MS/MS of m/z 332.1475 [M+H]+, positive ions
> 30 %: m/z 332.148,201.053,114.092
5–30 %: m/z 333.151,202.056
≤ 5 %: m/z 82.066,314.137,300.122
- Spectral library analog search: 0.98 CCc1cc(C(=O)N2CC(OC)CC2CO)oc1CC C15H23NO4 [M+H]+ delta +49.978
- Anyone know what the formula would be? C16H20F3NO3
- Formula, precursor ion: C16H21F3NO3+
- Which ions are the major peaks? 201.053 C10H8F3O+, 114.092 C6H12NO+, 82.066 C5H8N+
- Compound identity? [(2S,4R)-4-methoxy-1-[4-(3,3,3-trifluoropropyl)benzoyl]pyrrolidin-2-yl]methanol
- Resolved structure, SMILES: COC1CC(CO)N(C(=O)c2ccc(CCC(F)(F)F)cc2)C1
- Which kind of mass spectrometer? Bruker timsTOF Pro 2
- Energy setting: 20 eV
- CCS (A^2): 176.5
